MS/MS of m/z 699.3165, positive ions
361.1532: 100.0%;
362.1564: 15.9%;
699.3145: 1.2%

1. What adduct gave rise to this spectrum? [2M+Na]+
2. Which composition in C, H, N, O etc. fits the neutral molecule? C20H22N2O3
3. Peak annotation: 361.1532 C20H22N2NaO3+
4. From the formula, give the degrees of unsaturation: 11
5. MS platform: Bruker timsTOF Pro 2
6. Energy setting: 20/40/60 eV combined
7. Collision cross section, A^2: 263.5
